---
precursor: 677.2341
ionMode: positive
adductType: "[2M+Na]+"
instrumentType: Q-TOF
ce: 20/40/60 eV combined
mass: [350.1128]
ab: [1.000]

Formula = C17H17N3O4
